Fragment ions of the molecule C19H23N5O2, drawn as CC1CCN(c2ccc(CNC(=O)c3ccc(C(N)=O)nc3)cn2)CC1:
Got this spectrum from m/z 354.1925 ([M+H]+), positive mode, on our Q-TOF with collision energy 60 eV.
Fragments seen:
(80.050 132) "C5H6N+"
(92.050 165) "C6H6N+"
(107.062 289) "C6H7N2+"
(108.045 220) "C6H6NO+"
(119.062 462) "C7H7N2+"
(132.058 380) "C7H6N3+"
(133.077 241) "C8H9N2+"
(189.139 1000) "C12H17N2+"
(239.094 131) "C13H11N4O+"
CCS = 197.8
